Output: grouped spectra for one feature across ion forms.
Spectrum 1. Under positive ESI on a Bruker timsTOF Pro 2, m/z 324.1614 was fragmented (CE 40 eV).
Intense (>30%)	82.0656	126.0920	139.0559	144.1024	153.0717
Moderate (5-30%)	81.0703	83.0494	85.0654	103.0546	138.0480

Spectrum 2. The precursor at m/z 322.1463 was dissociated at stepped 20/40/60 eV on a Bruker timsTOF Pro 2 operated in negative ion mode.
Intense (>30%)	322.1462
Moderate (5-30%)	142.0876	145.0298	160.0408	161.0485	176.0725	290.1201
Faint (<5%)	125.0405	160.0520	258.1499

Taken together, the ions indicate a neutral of 323.1541 from 324.1614 as [M+H]+; 323.1536 from 322.1463 as [M-H]-.
Which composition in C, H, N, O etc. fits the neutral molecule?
C17H22FNO4
Interpreted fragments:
from the [M+H]+ precursor, 153.0717 C9H10FO+; 144.1024 C7H14NO2+; 139.0559 C8H8FO+; 126.0920 C7H12NO+; 82.0656 C5H8N+
Structure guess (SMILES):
O(C)c1cccc(CCC(=O)N2CCC(CC(=O)O)CC2)c1F
Name:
2-{1-[3-(2-fluoro-3-methoxyphenyl)propanoyl]piperidin-4-yl}acetic acid
